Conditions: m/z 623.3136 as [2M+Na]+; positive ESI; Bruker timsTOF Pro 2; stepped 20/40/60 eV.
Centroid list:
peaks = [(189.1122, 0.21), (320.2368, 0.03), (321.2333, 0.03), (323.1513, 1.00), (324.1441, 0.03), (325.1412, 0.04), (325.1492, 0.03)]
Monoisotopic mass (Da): 300.1620
Proposed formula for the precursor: C26H48N8NaO4S2+
Which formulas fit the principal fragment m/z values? 323.1513 C13H24N4NaO2S+
Can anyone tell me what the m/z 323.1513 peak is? C13H24N4NaO2S+
What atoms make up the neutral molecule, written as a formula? C13H24N4O2S
Sum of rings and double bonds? 4
Functional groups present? sulfonamide
Q: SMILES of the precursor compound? CCC(CC)S(=O)(=O)NCc1nnc(C2CCC2)n1C
